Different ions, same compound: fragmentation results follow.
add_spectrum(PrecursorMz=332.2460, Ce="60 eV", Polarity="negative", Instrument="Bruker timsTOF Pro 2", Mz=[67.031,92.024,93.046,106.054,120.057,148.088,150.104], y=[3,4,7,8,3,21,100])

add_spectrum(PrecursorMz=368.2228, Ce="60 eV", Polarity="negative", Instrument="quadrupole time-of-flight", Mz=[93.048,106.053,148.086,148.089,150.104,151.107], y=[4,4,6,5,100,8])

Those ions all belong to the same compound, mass 333.2533 from 332.2460 as [M-H]-, 333.2534 from 368.2228 as [M+Cl]-.
FORMULA	C18H31N5O
FRAGMENTS	from the [M-H]- precursor, 150.104 C8H12N3-; 148.088 C8H10N3-; 106.054 C6H6N2-; 93.046 C5H5N2-; 92.024 C4H2N3-
SMILES	C1CCC(c2ncc[nH]2)N(C(=O)NC2CC(C)(C)NC(C)(C)C2)C1
